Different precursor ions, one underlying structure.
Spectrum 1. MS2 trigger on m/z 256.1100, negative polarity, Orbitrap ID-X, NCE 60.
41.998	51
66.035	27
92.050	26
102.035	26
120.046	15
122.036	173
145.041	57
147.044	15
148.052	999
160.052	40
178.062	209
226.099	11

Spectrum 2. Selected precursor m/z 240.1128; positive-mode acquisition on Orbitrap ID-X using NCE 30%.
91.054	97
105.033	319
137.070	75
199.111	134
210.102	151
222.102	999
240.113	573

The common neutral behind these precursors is 257.1173 from 256.1100 as [M-H]-; 257.1161 from 240.1128 as [M+H-H2O]+.
1. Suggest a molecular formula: C14H15N3O2
2. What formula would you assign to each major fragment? from the [M-H]- precursor, 178.062 C8H8N3O2-, 148.052 C7H6N3O-, 145.041 C8H5N2O-, 122.036 C5H4N3O-, 41.998 CNO-
3. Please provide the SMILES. C1CCOC1c1cc(NC(=O)c2ccccc2)[nH]n1
